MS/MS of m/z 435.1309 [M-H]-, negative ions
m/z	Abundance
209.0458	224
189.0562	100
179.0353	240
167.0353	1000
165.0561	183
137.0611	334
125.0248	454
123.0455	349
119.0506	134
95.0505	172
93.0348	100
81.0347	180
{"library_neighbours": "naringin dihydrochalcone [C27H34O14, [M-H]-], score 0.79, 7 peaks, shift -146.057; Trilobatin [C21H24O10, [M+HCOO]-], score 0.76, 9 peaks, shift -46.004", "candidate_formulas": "C15H25F4N2O6P (-1.1 ppm), C14H23F2N8O2PS (+2.6 ppm), C21H24O10 (+2.8 ppm); 118 CHNOPSFCl formulas within 5 ppm", "formula": "C21H24O10", "precursor_ion": "C21H23O10-", "fragments": "167.0353 C8H7O4-; 125.0248 C6H5O3-; 123.0455 C7H7O2-", "np_class": "Shikimates and Phenylpropanoids / Flavonoids", "groups": "ketone, phenol, alcohol, benzene ring", "smiles": "O=C(CCc1ccc(O)cc1)c1c(O)cc(O)c(C2OC(CO)C(O)C(O)C2O)c1O", "name": "Nothofagin", "main_genus": "Aspalathus", "instrument": "Orbitrap ID-X", "collision_energy": "60% (normalized)"}
